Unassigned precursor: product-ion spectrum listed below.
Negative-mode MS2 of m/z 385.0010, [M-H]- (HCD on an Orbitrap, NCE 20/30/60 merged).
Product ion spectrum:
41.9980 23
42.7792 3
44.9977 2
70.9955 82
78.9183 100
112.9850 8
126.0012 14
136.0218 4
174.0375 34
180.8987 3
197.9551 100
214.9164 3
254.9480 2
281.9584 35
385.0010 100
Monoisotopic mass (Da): 386.0088. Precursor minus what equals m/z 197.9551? C11H9NS. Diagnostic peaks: 78.9183 = bromide, 41.9980 = cyanate. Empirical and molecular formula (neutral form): C18H15BrN2OS. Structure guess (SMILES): Cc1nc(-c2ccccc2)sc1CNC(=O)c1cccc(Br)c1.
